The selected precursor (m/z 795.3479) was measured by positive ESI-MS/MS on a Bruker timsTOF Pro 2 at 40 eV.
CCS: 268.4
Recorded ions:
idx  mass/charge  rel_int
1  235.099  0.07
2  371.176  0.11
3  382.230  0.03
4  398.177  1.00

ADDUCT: [2M+H]+
NEUTRAL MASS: 397.1685
FORMULA: C19H23N7OS
PRECURSOR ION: C38H47N14O2S2+
FRAGMENTS: 398.177 C19H24N7OS+
SMILES: Cc1cc2c(N3CCN(C(=O)C4CCc5nnn(C)c5C4)CC3)ncnc2s1
